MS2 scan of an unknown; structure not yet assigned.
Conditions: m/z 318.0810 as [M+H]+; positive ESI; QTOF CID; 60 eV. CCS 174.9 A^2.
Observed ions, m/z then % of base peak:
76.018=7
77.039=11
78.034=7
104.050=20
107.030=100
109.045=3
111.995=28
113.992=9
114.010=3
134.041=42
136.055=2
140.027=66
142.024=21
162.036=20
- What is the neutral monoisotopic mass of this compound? 317.0731
- Proposed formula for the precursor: C16H14ClFN3O+
- Fragment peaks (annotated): 162.036 C9H5FNO+; 134.041 C8H5FN+; 111.995 C5H3ClN+; 104.050 C7H6N+; 77.039 C6H5+
- Which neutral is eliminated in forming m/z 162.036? C7H9ClN2
- Top-ranked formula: C16H13ClFN3O
- Equivalents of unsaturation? 11
- SMILES: CC(NC(=O)c1cc2c(F)cccc2[nH]1)c1ccc(Cl)cn1
